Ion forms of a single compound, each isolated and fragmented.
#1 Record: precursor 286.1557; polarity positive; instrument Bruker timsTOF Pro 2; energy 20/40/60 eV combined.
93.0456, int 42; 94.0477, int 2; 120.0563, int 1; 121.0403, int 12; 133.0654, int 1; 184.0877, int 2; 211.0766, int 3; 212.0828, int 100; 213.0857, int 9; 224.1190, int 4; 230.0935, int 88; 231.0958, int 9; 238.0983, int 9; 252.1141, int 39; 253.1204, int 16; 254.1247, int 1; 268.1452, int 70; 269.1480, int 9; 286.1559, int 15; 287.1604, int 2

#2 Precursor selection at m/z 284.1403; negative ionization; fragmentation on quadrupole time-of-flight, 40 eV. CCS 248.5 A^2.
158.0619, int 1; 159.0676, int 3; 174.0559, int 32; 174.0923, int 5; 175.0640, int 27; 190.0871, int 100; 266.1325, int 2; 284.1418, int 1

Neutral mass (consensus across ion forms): 285.1484 from 286.1557 as [M+H]+; 285.1476 from 284.1403 as [M-H]-
1. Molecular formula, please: C16H19N3O2
2. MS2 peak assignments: from the [M-H]- precursor, 190.0871 C11H12NO2-; 175.0640 C10H9NO2-; 174.0923 C11H12NO-; 174.0559 C10H8NO2-
3. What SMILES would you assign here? C(=O)(Nc1cc(C(C)(C)C)ccc1O)c1cnc(C)cn1
